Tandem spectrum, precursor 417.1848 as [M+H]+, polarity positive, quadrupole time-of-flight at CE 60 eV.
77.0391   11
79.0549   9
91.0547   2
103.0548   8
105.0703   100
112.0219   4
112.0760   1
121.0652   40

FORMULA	C22H28N2O4S
PRECURSOR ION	C22H29N2O4S+
CLASS	Organoheterocyclic compounds > Piperidines
NAME	N-(4-methoxybenzyl)-1-[(2-methylbenzyl)sulfonyl]piperidine-4-carboxamide
SMILES	COc1ccc(CNC(=O)C2CCN(S(=O)(=O)Cc3ccccc3C)CC2)cc1
